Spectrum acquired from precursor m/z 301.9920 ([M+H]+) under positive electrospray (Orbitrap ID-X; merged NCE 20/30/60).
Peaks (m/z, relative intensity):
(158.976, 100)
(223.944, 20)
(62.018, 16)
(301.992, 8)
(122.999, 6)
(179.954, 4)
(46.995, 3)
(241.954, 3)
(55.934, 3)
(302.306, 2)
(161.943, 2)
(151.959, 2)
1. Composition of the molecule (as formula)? C11H9Cl2N3OS
2. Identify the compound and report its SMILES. Cc1n[nH]c(SCc2ccc(Cl)cc2Cl)nc1=O
